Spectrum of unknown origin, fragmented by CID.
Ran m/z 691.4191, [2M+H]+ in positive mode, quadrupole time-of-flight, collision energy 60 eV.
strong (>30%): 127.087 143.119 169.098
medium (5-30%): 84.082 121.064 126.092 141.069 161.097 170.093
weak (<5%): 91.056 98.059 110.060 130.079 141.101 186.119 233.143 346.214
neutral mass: 345.2052
precursor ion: C38H55N6O6+
fragments: 169.098 C8H13N2O2+, 143.119 C7H15N2O+, 127.087 C6H11N2O+
diagnostic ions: 91.056 = benzyl/tropylium, 84.082 = tetrahydropyridinium (piperidine type)
formula: C19H27N3O3
rdbe: 8
groups: amide; methoxy; urea; benzene ring; piperidine
smiles: COc1cccc(C2CC(NC(=O)N3CCC(NC(C)=O)CC3)C2)c1
